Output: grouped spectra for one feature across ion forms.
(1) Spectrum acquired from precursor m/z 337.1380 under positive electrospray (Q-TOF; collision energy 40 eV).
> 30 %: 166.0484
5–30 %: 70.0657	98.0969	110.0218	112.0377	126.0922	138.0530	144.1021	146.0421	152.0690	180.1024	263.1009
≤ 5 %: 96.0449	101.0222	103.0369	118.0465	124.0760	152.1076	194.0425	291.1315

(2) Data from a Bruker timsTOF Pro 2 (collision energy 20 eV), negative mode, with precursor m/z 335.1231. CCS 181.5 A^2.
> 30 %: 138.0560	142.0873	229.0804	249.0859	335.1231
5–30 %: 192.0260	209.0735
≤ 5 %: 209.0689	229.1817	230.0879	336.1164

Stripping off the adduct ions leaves 336.1307 from 337.1380 as [M+H]+, 336.1304 from 335.1231 as [M-H]-.
formula: C14H19F3N2O4
fragments: from the [M-H]- precursor, 249.0859 C10H12F3N2O2-; 209.0735 C10H10FN2O2-; 209.0689 C10H11NO4-; 142.0873 C7H12NO2-; 138.0560 C7H8NO2-
smiles: C(C)(CN(C(=O)C1CC(=O)N(CC(F)(F)F)C1)C1CC1)C(=O)O
name: 3-{N-cyclopropyl-1-[5-oxo-1-(2,2,2-trifluoroethyl)pyrrolidin-3-yl]formamido}-2-methylpropanoic acid
